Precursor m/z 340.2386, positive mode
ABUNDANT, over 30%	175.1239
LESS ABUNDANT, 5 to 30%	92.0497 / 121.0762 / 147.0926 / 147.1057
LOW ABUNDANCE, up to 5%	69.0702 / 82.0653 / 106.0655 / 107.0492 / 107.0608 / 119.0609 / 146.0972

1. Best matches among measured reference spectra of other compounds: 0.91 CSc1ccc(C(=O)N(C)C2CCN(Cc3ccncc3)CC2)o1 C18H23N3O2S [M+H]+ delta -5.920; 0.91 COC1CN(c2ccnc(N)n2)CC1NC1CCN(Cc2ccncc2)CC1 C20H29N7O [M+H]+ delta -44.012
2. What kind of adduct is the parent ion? [M+H]+
3. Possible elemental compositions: C21H29N3O (+0.8 ppm), C16H29F4N3 (+4.6 ppm), C20H34ClNO (-4.6 ppm), C14H34N3O4P (+7.8 ppm), C17H35ClFNO2 (-8.0 ppm); 18 CHNOPSFCl formulas within 10 ppm
4. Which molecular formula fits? C21H29N3O
5. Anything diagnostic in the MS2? 107.0492 = hydroxybenzyl
6. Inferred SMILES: C(CC(C)NC1CCN(Cc2ccncc2)CC1)c1ccc(O)cc1
7. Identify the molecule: 4-[3-({1-[(pyridin-4-yl)methyl]piperidin-4-yl}amino)butyl]phenol
8. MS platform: Bruker timsTOF Pro 2
9. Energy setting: 40 eV
10. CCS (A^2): 177.8
